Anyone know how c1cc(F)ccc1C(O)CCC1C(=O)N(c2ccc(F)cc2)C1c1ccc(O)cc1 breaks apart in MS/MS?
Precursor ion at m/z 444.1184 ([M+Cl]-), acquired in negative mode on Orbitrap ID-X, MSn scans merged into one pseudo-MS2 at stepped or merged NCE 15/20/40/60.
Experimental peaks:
+, ≤ 5 %:
95.030 106.042 131.050
++, 5–30 %:
78.959 119.050 132.058 175.076
+++, > 30 %:
271.113 408.140
